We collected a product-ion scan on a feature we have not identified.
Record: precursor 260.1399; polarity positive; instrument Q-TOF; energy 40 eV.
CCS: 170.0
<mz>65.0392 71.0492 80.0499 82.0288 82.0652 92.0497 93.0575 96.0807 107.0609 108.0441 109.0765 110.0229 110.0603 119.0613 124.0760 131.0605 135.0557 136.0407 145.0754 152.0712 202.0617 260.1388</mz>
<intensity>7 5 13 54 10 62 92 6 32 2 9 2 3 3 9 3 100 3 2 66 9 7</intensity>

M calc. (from [M+H]+): 260.1399 - 1.0073 = 259.1326 Da
A 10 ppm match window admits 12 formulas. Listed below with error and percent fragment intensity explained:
C14H17N3O2 +2.1 ppm, 100%
C11H18FN3O3 -2.3 ppm, 76%
C9H18ClN7 +5.4 ppm, 84%
C7H14FN9O +8.1 ppm, 86%
Alternative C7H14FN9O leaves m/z 136.0407 unexplained; C14H17N3O2 annotates it as C7H6NO2+.
Fragment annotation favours C14H17N3O2, with a +2.1 ppm error and RDBE of 8.
Can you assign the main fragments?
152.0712 C8H10NO2+, loss of C6H8N2
135.0557 C7H7N2O+, loss of C7H11NO
93.0575 C6H7N+, loss of C8H11N2O2
92.0497 C6H6N+, loss of C8H12N2O2
82.0288 C4H4NO+, loss of C10H14N2O
Pieces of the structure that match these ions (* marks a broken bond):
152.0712 *C(=O)c1c(C)noc1C(C)C
135.0557 *C(=O)NCc1cccnc1
93.0575 *Cc1cccnc1
92.0497 *Cc1cccnc1
The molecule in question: 3-methyl-5-(propan-2-yl)-N-[(pyridin-3-yl)methyl]-1,2-oxazole-4-carboxamide (C14H17N3O2), SMILES Cc1noc(C(C)C)c1C(=O)NCc1cccnc1.
